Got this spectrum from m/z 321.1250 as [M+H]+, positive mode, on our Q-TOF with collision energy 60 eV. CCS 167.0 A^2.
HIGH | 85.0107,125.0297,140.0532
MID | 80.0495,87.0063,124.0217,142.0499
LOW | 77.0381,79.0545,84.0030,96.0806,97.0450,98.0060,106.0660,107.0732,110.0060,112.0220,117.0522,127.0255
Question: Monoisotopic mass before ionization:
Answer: 320.1170
Question: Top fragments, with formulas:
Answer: 140.0532 C7H10NS+, 125.0297 C6H7NS+, 124.0217 C6H6NS+
Question: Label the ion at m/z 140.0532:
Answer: C7H10NS+
Question: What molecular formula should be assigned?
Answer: C14H19F3N2OS
Question: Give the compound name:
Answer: N-[1-(2-ethyl-1,3-thiazol-4-yl)ethyl]-1-(trifluoromethyl)cyclopentane-1-carboxamide
Question: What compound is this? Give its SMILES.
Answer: C(C)(NC(=O)C1(C(F)(F)F)CCCC1)c1csc(CC)n1
